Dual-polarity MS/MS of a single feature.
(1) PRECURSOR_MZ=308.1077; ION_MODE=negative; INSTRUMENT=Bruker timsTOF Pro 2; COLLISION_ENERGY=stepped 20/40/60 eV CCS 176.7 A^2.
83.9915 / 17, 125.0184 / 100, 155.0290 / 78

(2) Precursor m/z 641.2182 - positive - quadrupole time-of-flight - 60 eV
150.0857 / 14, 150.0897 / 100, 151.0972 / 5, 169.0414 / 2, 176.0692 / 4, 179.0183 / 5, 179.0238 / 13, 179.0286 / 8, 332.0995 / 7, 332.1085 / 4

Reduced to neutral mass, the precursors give 309.1150 from 308.1077 as [M-H]-, 309.1145 from 641.2182 as [2M+Na]+.
FORMULA: C14H19N3O3S
FRAGMENTS: from the [2M+Na]+ precursor, 176.0692 C8H11NNaO2+; 150.0897 C7H13NNaO+
SMILES: O=C(Nc1nc2c(s1)COCC2)NC1CC(CO)C2CC12
